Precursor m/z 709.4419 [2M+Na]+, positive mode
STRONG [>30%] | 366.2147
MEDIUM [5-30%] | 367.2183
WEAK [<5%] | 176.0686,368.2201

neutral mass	343.2260
formula	C20H29N3O2
smiles	C1CN(C(=O)CN2CCCCCC2=O)CCC1Nc1ccccc1C
instrument	Bruker timsTOF Pro 2
collision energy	60 eV
ccs	274.7
